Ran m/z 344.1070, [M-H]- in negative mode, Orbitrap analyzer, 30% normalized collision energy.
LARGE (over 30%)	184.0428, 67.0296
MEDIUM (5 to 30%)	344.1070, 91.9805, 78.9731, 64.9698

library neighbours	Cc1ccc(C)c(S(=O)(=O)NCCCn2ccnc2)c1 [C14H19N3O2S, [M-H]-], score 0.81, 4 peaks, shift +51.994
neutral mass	345.1147
candidate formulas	C16H21ClFNO4 (-0.1 ppm), C14H23ClF3NOS (+0.5 ppm), C17H19N3O3S (-1.3 ppm), C11H22Cl2FN5O2 (+2.4 ppm), C25H15NO (-3.2 ppm); 35 CHNOPSFCl formulas within 5 ppm
formula	C17H19N3O3S
rdbe	10
smiles	o1cccc1C(CNS(=O)(=O)Cc1cccc(C)c1)n1cccn1
